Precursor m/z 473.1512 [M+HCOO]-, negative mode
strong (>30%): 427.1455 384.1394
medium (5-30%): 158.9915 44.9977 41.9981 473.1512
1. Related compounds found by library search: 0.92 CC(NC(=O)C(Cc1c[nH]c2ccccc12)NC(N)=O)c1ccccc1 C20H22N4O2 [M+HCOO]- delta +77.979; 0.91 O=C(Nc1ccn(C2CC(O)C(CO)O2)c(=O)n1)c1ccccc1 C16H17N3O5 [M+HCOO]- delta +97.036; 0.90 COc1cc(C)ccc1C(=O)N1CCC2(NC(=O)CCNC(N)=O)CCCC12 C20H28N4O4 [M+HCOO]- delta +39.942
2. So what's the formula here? C18H25FN4O5S
3. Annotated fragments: 427.1455 C18H24FN4O5S-; 384.1394 C17H23FN3O4S-; 41.9981 CNO-
4. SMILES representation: NC(=O)N1CCCC(CNC(=O)C2CC(O)CN2S(=O)(=O)c2ccc(F)cc2)C1
5. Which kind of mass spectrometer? Orbitrap ID-X
6. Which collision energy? NCE 15%
